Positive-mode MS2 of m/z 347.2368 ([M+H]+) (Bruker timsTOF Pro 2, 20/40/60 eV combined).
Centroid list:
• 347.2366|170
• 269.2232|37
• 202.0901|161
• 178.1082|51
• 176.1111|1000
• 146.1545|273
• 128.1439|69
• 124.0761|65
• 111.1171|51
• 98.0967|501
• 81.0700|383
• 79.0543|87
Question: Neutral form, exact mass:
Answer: 346.2290
Question: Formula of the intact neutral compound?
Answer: C17H34N2O3S
Question: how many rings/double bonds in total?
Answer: 2
Question: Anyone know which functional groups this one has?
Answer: alcohol; urea
Question: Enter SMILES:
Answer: CCS(=O)C1CCCCC1NC(=O)NCC(C)(C)C(O)C(C)C
Question: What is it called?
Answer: 1-[2-(ethanesulfinyl)cyclohexyl]-3-(3-hydroxy-2,2,4-trimethylpentyl)urea
